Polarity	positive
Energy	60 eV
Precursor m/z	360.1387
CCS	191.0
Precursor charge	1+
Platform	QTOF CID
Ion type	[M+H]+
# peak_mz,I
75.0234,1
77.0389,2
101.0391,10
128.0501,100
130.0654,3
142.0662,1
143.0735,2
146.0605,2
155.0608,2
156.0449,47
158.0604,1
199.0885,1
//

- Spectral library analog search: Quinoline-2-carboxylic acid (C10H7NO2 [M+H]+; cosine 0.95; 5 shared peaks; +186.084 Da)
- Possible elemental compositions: C12H27Cl2N5OS (+0.2 ppm), C18H21N3O3S (+3.0 ppm), C20H19F2NO3 (-5.2 ppm), C12H26NO9P (-8.6 ppm); 78 CHNOPSFCl formulas within 10 ppm
- What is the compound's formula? C18H21N3O3S
- Give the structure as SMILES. c1c(C(=O)N2CCOC3(CCS(=N)(=O)CC3)C2)ccc2ccncc12
